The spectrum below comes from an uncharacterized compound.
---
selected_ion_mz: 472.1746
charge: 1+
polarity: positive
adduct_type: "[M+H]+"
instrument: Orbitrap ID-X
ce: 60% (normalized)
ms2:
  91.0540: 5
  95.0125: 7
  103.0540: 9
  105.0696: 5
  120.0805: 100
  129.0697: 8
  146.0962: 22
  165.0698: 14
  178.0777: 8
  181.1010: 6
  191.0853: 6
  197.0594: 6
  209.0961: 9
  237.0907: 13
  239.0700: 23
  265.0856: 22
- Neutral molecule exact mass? 471.1682
- Identify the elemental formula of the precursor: C28H26NO6+
- Class-specific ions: 120.0805 = phenylalanine immonium, 91.0540 = benzyl/tropylium
- State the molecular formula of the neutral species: C28H25NO6
- Hydrogen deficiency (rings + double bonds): 17
- Structure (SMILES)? COC(=O)C(Cc1ccccc1)NC(=O)C(C)Oc1ccc2c(-c3ccccc3)cc(=O)oc2c1
- Can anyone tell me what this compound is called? EiM07-19709
